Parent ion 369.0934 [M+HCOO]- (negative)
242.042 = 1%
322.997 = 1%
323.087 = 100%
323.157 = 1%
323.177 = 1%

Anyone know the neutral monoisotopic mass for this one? 324.0946
Candidate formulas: C23H13FO (+0.5 ppm), C13H11F3N6O (+1.7 ppm), C15H20N2O2S2 (-4.4 ppm), C18H13F5 (+4.5 ppm), C9H19F3N2O5S (-4.6 ppm); 35 CHNOPSFCl formulas within 5 ppm
Neutral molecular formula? C13H11F3N6O
Exercise: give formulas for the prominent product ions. 323.087 C13H10F3N6O-
functional_groups: amide; pyridine; imidazole; trifluoromethyl
Deduced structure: O=C(Cn1ccnc1)NCc1nnc2cc(C(F)(F)F)ccn12
MS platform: Orbitrap ID-X
Which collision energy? NCE 15%
